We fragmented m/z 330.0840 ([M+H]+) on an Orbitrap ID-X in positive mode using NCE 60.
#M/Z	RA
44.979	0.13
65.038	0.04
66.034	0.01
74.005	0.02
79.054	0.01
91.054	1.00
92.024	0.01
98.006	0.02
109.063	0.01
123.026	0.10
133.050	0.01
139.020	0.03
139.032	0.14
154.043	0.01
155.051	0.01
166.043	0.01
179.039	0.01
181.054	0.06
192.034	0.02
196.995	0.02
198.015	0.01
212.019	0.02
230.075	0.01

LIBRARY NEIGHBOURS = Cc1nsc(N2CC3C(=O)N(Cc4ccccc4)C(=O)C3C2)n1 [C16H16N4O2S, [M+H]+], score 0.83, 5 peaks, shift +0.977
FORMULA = C15H15N5S2
NAME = 4-[3-(benzylsulfanyl)-1H-1,2,4-triazol-1-yl]-6-methyl-2-(methylsulfanyl)pyrimidine
SMILES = CSc1nc(C)cc(-n2cnc(SCc3ccccc3)n2)n1
